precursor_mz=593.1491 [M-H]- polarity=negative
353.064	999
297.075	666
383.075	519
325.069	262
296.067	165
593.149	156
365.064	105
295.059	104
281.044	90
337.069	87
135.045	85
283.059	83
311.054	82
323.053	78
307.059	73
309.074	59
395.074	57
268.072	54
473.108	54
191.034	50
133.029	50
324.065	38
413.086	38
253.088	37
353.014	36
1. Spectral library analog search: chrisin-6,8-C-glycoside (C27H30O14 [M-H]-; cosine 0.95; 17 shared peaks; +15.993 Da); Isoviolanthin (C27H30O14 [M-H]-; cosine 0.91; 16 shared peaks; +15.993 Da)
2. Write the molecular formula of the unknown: C27H30O15
3. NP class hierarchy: Shikimates and Phenylpropanoids > Isoflavonoids > Isoflavones
4. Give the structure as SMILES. O=c1c(-c2ccc(O)cc2)coc2c(C3OC(CO)C(O)C(O)C3O)c(O)c(C3OC(CO)C(O)C(O)C3O)c(O)c12
5. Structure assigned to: Paniculatin
6. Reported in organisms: Murraya paniculata, Dalbergia nitidula, Dalbergia monetaria
7. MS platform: Orbitrap ID-X
8. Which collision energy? stepped or merged NCE 20/45/60
